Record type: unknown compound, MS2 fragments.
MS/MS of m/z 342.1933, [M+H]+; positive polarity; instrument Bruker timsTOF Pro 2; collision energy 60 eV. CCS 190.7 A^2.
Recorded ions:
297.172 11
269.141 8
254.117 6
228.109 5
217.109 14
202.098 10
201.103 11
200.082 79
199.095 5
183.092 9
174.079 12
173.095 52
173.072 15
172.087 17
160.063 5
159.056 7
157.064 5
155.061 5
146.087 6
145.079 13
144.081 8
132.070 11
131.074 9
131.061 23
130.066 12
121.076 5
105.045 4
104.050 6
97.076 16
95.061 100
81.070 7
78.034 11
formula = C18H23N5O2
rdbe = 10
smiles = Cc1cc(C)n(-c2ccc(C(=O)NC3(C(N)=O)CCCCC3)cn2)n1
